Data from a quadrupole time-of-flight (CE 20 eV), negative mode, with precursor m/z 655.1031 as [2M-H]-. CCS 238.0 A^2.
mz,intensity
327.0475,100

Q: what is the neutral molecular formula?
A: C13H16N2O4S2
Q: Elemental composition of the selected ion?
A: C26H31N4O8S4-
